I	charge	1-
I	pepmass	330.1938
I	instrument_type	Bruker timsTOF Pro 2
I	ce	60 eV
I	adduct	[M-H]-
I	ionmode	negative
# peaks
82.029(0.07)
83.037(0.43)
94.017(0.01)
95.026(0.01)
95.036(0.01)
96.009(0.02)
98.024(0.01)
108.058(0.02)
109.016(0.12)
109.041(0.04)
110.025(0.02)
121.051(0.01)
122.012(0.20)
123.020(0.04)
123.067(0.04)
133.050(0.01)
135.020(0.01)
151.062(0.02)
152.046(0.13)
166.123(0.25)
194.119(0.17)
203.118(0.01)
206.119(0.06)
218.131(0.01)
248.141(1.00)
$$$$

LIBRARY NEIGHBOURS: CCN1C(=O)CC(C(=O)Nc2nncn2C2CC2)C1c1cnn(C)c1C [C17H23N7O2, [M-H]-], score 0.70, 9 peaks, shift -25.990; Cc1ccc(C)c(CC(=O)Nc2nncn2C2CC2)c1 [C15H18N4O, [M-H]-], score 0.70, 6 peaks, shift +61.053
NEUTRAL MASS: 331.2008
FORMULA: C17H25N5O2
RDBE: 8
GROUPS: amide; lactam
SMILES: CC1CCC(N2CC(C(=O)Nc3nncn3C3CC3)CC2=O)CC1
